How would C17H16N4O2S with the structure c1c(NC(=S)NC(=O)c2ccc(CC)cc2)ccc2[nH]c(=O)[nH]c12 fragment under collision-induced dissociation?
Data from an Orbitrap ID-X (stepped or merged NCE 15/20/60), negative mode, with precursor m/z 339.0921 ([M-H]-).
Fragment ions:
Dominant: m/z 158.0352, 172.0382, 190.0071 [C8H4N3OS-], 305.1032
Intermediate: m/z 173.0460
Minor: m/z 41.9980 [CNO-], 57.9751 [CNS-], 148.0760 [C9H10NO-], 280.1082, 339.0907 [C17H15N4O2S-]
